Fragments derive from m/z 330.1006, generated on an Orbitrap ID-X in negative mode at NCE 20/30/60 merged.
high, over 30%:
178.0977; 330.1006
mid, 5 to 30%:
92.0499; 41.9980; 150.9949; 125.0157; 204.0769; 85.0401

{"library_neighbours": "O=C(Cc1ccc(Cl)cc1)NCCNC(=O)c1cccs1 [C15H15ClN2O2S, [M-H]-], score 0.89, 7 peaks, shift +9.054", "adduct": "[M-H]-", "neutral_mass": "331.1088", "candidate_formulas": "C15H14FN5O3 (-0.6 ppm), C15H22FNO2S2 (+0.8 ppm), C17H18ClN3O2 (-2.7 ppm), C10H23ClN3O5P (+4.5 ppm); 30 CHNOPSFCl formulas within 5 ppm", "formula": "C17H18ClN3O2", "diagnostic_ions": "41.9980 = cyanate", "groups": "amide; benzene ring; pyridine; aryl chloride", "smiles": "Cc1ccc(C(=O)NCCNC(=O)Cc2ccc(Cl)cc2)cn1"}
